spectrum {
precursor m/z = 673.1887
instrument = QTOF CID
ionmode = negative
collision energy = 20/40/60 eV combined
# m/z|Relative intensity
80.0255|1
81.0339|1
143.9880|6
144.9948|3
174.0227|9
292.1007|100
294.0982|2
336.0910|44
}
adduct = [2M-H]-
formula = C16H19NO5S
fragments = 336.0910 C16H18NO5S-, 292.1007 C15H18NO3S-, 174.0227 C6H8NO3S-, 143.9880 C5H4O3S-
smiles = Cc1ccccc1C(C)N(C)S(=O)(=O)c1cc(C(=O)O)oc1C
name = 5-methyl-4-{methyl[(1R)-1-(2-methylphenyl)ethyl]sulfamoyl}furan-2-carboxylic acid
